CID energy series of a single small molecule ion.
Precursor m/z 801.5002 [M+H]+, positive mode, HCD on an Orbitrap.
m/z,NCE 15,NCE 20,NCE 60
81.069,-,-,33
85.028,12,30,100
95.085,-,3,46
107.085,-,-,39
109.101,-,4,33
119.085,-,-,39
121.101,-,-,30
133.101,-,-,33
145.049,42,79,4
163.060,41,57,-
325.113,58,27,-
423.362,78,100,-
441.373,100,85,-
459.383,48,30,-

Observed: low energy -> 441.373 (C30H49O2+) base peak; high energy -> 85.028 (C4H5O2+) base peak.
Top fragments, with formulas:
459.383 C30H51O3+; 441.373 C30H49O2+; 423.362 C30H47O+; 325.113 C12H21O10+; 163.060 C6H11O5+; 145.049 C6H9O4+; 133.101 C10H13+; 121.101 C9H13+
Assigned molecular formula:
C42H72O14
Structure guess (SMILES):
C1C(O)C2(C)C3CCC(O)C(C)(C)C3=CCC2C2(C)CCC(C(C)CCC(OC3OC(CO)C(O)C(O)C3OC3OC(CO)C(O)C(O)C3O)C(C)(C)O)C12C
State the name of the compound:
Mogroside II-A
